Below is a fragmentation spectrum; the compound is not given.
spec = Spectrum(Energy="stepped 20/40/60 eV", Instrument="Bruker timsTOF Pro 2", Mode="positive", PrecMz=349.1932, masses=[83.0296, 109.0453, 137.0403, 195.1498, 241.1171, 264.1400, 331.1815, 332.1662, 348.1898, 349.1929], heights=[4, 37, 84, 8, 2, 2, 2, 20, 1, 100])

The [M+H]+ assignment implies a neutral mass of 349.1932 - 1.0073 = 348.1859 Da.
41 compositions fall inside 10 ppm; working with C19H25FN2O3 (+2.9 ppm; RDBE 8).
Going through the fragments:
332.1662 C19H23FNO3+, loss of ammonia (H3N)
137.0403 C8H6FO+, loss of C11H20N2O2
109.0453 C7H6F+, loss of C12H20N2O3; fluorobenzyl
Portions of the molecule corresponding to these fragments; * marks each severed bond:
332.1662 *C(=O)C1CCOC1CC1CCN(C(=O)c2cc(C)cc(F)c2)CC1
137.0403 *C(=O)c1cc(C)cc(F)c1
109.0453 *c1cc(C)cc(F)c1
The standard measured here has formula C19H25FN2O3 and structure Cc1cc(F)cc(C(=O)N2CCC(CC3OCCC3C(N)=O)CC2)c1.
